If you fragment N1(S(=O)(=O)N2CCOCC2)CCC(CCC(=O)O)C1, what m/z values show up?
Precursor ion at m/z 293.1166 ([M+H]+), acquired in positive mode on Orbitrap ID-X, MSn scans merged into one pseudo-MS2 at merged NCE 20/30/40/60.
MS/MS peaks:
mz,intensity,formula
56.0494,36,C3H6N+
82.0650,100,C5H8N+
84.0443,36,C4H6NO+
126.0913,69,C7H12NO+
128.1069,25,C7H14NO+
195.1492,39,
211.1443,37,
275.1064,96,C11H19N2O4S+
